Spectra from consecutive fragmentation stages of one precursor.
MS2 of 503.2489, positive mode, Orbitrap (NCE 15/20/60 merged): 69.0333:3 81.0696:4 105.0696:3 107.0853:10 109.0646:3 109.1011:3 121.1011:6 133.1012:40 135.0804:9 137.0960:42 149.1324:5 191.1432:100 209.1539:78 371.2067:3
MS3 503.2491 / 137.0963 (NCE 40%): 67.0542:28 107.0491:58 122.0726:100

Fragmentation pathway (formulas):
C24H39O11+, minus C15H26O10 gives C9H13O+
ADDUCT	[M+H]+
FORMULA	C24H38O11
NP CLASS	Terpenoids / Apocarotenoids / Megastigmanes
SMILES	C1(CO)OC(OC(C)C=CC2C(C)=CC(=O)CC2(C)C)C(OC2OCC(O)(CO)C2O)C(O)C1O
NAME	Salvionoside B
